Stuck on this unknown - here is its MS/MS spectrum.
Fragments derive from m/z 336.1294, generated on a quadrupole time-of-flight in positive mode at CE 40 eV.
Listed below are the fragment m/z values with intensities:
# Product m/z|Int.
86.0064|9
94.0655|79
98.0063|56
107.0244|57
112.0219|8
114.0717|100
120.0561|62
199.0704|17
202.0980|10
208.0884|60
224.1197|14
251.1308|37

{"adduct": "[M+H]+", "formula": "C15H18FN5OS", "smiles": "CN(CC1CC(F)CN1Cc1nccs1)C(=O)c1cncnc1", "name": "N-{[(2S,4S)-4-fluoro-1-[(1,3-thiazol-2-yl)methyl]pyrrolidin-2-yl]methyl}-N-methylpyrimidine-5-carboxamide"}
